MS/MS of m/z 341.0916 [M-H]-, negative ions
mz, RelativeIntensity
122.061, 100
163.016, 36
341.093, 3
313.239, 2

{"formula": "C16H14F4N2O2", "groups": "amide; benzene ring; trifluoromethyl; aryl fluoride", "smiles": "O=C(NCc1noc2c1CCCC2)c1cc(C(F)(F)F)ccc1F", "name": "2-fluoro-N-[(4,5,6,7-tetrahydro-1,2-benzoxazol-3-yl)methyl]-5-(trifluoromethyl)benzamide", "instrument": "Bruker timsTOF Pro 2", "collision_energy": "20 eV", "ccs": "176.2"}
